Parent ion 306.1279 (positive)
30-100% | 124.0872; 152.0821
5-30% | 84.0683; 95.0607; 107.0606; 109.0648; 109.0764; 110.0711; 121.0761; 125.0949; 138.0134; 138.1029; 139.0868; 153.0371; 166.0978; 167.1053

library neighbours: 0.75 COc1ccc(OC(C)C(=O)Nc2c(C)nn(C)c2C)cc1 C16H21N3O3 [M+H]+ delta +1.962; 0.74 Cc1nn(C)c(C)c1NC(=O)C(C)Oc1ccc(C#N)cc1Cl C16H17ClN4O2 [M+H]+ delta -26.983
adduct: [M+H]+
formula: C15H19N3O2S
precursor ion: C15H20N3O2S+
fragments: 166.0978 C8H12N3O+, 153.0371 C8H9OS+, 152.0821 C7H10N3O+, 124.0872 C6H10N3+, 110.0711 C5H8N3+, 109.0764 C6H9N2+, 107.0606 C6H7N2+, 95.0607 C5H7N2+
smiles: COc1ccc(SCC(=O)Nc2c(C)nn(C)c2C)cc1
instrument: Bruker timsTOF Pro 2
collision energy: 40 eV
ccs: 175.0
